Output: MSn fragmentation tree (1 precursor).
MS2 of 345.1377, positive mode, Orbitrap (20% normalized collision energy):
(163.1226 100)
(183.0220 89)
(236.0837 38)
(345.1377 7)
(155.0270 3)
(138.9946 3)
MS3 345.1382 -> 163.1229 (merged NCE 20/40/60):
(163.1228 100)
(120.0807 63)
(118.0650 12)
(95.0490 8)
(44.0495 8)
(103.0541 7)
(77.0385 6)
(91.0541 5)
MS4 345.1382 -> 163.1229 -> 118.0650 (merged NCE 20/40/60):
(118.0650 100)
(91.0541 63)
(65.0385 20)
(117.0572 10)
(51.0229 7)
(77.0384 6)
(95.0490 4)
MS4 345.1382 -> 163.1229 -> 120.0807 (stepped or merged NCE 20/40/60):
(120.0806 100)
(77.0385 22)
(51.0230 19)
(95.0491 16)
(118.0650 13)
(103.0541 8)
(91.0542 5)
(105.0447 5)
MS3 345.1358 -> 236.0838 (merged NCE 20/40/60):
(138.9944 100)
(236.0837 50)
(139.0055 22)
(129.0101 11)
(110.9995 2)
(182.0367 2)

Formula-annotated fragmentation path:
C17H21N4O2S+ -(C7H6N2O2S)-> C10H15N2+ -(C2H7N)-> C8H8N+
C17H21N4O2S+ -(C7H6N2O2S)-> C10H15N2+ -(C2H5N)-> C8H10N+
C17H21N4O2S+ -(C6H7NO)-> C11H14N3OS+
adduct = [M+H]+
formula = C17H20N4O2S
smiles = C1CN(c2ccccc2)CCN1C(=O)CSc1nc(=O)cc(C)[nH]1
